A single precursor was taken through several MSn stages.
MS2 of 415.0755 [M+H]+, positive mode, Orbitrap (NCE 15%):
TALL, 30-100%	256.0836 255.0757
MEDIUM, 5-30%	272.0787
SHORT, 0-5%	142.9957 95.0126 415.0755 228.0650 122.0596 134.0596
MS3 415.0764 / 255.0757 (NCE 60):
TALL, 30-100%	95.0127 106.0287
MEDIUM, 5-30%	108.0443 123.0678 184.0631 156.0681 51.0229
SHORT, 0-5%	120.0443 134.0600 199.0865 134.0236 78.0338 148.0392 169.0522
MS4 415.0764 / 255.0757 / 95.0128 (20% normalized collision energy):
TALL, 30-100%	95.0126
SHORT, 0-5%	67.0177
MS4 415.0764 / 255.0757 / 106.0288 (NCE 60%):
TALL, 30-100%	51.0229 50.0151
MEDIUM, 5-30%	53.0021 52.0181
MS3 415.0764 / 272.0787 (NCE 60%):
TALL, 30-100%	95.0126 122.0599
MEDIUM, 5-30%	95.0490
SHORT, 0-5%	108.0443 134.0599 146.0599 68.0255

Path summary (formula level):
C20H16FN2O5S+, minus C6H5FO2S gives C14H11N2O3+, minus C8H7NO2 gives C6H4NO+
Formula: C20H15FN2O5S
Smiles: COc1ccc(Nc2oc(-c3ccco3)nc2S(=O)(=O)c2ccc(F)cc2)cc1
